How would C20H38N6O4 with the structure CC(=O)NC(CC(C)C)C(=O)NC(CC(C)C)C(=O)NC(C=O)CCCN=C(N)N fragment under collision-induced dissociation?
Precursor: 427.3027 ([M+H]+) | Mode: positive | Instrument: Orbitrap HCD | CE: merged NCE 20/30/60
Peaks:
over 30%: 86.0962 [C5H12N+] 99.0915 [C5H11N2+] | 5 to 30%: 409.2932 [C20H37N6O3+] 82.0649 [C5H8N+] 128.1069 [C7H14NO+] 427.3041 [C20H39N6O4+] 100.0755 [C5H10NO+] 212.1758 [C11H22N3O+] 98.0837 [C5H10N2+] 367.2707 [C19H35N4O3+] 141.1134 [C6H13N4+] | up to 5%: 97.0759 [C5H9N2+] 195.1493 [C11H19N2O+] 269.1861 [C14H25N2O3+] 142.0974 [C6H12N3O+] 44.0494 [C2H6N+]
